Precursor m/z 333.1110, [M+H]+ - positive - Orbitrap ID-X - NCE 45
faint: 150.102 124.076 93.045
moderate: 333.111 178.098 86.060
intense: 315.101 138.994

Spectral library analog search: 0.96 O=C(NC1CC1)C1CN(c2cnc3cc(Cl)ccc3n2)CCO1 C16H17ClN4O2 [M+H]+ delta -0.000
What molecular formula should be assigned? C16H17ClN4O2
MS2 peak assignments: 315.101 C16H16ClN4O+, 138.994 C7H4ClO+, 86.060 C4H8NO+
Identify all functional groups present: amide, benzene ring, morpholine, pyrimidine, aryl chloride
Which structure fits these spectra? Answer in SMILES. O=C(NCc1nccc(N2CCOCC2)n1)c1ccccc1Cl
